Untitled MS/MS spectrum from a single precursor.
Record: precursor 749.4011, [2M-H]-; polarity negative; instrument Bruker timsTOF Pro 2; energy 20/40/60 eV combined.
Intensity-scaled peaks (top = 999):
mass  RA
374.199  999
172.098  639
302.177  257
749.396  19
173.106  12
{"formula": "C21H29NO5", "groups": "carboxylic acid, amide, methoxy, benzene ring", "smiles": "COc1ccc2c(c1)CCCC2CC(=O)N(CCC(=O)O)C1CCOCC1"}
